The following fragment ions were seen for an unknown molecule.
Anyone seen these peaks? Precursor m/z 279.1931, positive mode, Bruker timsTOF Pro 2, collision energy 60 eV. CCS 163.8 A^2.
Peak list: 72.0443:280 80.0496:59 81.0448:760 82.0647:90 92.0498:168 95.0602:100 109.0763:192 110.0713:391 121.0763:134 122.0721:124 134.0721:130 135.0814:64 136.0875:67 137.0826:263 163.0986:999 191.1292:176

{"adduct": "[M+H]+", "neutral_mass": "278.1855", "fragments": "191.1292 C10H15N4+; 163.0986 C8H11N4+; 137.0826 C6H9N4+; 110.0713 C5H8N3+; 109.0763 C6H9N2+; 92.0498 C6H6N+; 81.0448 C4H5N2+; 72.0443 C3H6NO+", "formula": "C13H22N6O", "smiles": "Cc1nnc(N2CCCC(NC(=O)N(C)C)C2)nc1C"}
